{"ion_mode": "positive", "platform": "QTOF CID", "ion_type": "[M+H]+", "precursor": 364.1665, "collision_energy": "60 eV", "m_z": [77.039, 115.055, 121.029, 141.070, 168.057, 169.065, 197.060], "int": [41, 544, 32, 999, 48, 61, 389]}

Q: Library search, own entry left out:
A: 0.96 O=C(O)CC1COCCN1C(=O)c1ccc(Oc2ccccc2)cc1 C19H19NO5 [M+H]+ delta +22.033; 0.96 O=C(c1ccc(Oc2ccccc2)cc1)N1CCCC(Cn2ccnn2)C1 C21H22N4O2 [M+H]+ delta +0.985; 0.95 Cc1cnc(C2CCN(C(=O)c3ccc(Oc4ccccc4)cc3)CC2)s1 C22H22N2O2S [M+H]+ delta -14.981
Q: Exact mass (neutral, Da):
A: 363.1583
Q: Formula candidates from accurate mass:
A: C21H21N3O3 (+2.6 ppm), C16H27F2N3S2 (-6.1 ppm), C13H28F2NO6P (-8.3 ppm); 69 CHNOPSFCl formulas within 10 ppm
Q: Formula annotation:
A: C21H21N3O3
Q: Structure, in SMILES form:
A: Cc1noc(C2CCCN(C(=O)c3ccc(Oc4ccccc4)cc3)C2)n1
